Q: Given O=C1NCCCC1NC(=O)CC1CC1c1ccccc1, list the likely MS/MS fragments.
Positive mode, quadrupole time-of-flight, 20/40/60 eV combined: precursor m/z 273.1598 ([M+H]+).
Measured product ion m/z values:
(70.0652,56) <C4H8N+>, (91.0546,37) <C7H7+>, (115.0546,13) <C9H7+>, (115.0871,100) <C5H11N2O+>, (117.0703,18) <C9H9+>, (131.0859,32) <C10H11+>, (159.0810,10) <C11H11O+>, (273.1597,13) <C16H21N2O2+>
Collision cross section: 160.7
